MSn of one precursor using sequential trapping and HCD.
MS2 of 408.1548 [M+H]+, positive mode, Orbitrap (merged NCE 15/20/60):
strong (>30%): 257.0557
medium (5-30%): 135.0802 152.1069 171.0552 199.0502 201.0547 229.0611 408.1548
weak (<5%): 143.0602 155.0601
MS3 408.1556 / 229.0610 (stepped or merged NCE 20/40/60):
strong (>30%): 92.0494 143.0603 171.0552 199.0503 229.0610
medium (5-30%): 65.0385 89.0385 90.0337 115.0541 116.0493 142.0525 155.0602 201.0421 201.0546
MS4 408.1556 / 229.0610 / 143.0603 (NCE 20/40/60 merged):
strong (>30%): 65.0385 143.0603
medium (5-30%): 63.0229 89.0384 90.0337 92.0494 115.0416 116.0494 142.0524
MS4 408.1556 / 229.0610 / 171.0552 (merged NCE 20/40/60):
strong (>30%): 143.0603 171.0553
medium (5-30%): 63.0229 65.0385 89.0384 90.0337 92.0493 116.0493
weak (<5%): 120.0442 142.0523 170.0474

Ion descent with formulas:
C22H22N3O5+, minus C10H13NO2 gives C12H9N2O3+, minus C3H2O3 gives C9H7N2+
C22H22N3O5+, minus C10H13NO2 gives C12H9N2O3+, minus C2H2O2 gives C10H7N2O+
1. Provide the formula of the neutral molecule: C22H21N3O5
2. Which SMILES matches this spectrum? O(C)c1ccccc1CCNC(=O)Cn1nc(-c2ccc3c(c2)OCO3)ccc1=O
